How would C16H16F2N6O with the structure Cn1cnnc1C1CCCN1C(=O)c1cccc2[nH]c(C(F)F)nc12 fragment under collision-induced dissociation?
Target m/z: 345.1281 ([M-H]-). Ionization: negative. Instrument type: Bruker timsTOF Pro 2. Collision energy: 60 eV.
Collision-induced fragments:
TALL:
141.0458 146.0284 166.0352 [C8H4F2N2-]
MEDIUM:
108.0558 [C5H6N3-] 115.0309 127.0302 [C8H3N2-] 139.0292 140.0384 207.0673 209.0467 235.0618 242.0729
CCS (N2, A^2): 174.6
